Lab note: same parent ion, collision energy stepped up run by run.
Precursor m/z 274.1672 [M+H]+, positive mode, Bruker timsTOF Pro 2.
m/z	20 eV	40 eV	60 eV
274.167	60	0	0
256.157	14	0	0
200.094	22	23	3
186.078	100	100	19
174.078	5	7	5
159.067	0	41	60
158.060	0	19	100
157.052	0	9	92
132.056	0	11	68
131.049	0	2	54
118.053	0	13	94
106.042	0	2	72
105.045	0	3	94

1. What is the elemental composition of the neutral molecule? C14H19N5O
2. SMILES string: c1cc(-c2cnccn2)nc(NCC(O)C(C)(C)C)n1
3. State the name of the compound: 3,3-dimethyl-1-{[4-(pyrazin-2-yl)pyrimidin-2-yl]amino}butan-2-ol
